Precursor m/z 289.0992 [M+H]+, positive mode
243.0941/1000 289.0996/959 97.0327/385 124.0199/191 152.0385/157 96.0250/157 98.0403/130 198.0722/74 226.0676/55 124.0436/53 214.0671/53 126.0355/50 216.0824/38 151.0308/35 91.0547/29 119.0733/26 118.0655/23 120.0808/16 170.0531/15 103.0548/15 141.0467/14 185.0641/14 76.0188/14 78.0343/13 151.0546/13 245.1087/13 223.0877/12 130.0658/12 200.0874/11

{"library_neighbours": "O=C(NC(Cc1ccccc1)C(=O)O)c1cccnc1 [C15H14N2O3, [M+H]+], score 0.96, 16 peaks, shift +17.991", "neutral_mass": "288.0910", "formula": "C15H13FN2O3", "fragments": "243.0941 C14H12FN2O+; 152.0385 C7H5FN2O+; 124.0199 C6H3FNO+; 97.0327 C5H4FN+; 96.0250 C5H3FN+", "smiles": "O=C(NC(Cc1ccccc1)C(=O)O)c1cncc(F)c1", "name": "(2S)-2-[(5-fluoropyridin-3-yl)formamido]-3-phenylpropanoic acid", "instrument": "Bruker timsTOF Pro 2", "collision_energy": "stepped 20/40/60 eV"}
